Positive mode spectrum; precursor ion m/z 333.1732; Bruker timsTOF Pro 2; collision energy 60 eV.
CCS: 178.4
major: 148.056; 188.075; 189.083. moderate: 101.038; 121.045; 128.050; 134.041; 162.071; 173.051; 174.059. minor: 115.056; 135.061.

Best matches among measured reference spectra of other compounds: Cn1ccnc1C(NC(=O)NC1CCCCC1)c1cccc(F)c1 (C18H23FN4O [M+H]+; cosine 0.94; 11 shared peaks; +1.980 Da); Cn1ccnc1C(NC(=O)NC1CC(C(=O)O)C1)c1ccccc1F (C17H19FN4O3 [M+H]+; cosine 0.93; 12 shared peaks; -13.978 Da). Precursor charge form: [M+H]+. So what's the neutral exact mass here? 332.1649. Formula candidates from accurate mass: C17H21FN4O2 (+3.2 ppm), C18H30Cl2O (-4.4 ppm), C14H25ClF4N2 (+5.1 ppm); 39 CHNOPSFCl formulas within 10 ppm. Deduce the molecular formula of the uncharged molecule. C17H21FN4O2. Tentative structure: Cn1ccnc1C(NC(=O)N1CCC(O)CC1)c1cccc(F)c1.
